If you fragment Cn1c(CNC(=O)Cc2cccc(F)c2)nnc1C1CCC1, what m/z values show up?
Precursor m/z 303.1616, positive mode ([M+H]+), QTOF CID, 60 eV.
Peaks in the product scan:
	68.050 [40]
	83.029 [82]
	109.046 [764]
	110.072 [1000]
	122.072 [698]
	138.103 [25]
	139.098 [58]
CCS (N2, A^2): 172.0
